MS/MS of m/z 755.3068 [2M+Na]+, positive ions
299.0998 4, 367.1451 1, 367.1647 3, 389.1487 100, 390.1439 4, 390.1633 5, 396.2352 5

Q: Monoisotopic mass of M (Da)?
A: 366.1580
Q: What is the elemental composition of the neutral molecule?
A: C21H22N2O4
Q: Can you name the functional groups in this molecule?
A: amide; lactam; methoxy; benzene ring
Q: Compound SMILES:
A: COc1cc(C(=O)Nc2ccc3c(c2)C(=O)NC3)ccc1OC1CCCC1
Q: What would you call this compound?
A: 4-(cyclopentyloxy)-3-methoxy-N-(3-oxo-2,3-dihydro-1H-isoindol-5-yl)benzamide
Q: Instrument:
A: Bruker timsTOF Pro 2
Q: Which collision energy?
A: 40 eV
Q: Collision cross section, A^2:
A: 282.7
